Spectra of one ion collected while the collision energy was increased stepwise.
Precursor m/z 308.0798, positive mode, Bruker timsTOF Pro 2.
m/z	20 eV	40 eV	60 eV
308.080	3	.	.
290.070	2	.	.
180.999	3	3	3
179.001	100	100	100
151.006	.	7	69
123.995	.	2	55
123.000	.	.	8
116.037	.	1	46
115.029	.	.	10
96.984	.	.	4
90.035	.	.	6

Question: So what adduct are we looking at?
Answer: [M+H]+
Question: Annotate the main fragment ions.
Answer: 179.001 C8H4ClN2O+, 151.006 C7H4ClN2+, 116.037 C7H4N2+, 115.029 C7H3N2+
Question: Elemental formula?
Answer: C14H14ClN3O3
Question: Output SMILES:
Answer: O=C(O)CC1CCCN1C(=O)c1cnn2cccc(Cl)c12
Question: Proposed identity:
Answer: 2-(1-{4-chloropyrazolo[1,5-a]pyridine-3-carbonyl}pyrrolidin-2-yl)acetic acid
